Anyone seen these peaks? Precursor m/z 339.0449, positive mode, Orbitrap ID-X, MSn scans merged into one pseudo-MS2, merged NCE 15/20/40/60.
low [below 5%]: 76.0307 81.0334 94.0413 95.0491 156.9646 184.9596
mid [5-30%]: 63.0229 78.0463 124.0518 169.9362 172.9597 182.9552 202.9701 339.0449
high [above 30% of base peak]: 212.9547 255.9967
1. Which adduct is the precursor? [M+H]+
2. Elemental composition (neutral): C13H15BrN4O2
3. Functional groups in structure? amide, methoxy, benzene ring, aryl bromide
4. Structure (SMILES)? COc1cc(Br)cc(C(=O)NCCn2cnnc2C)c1
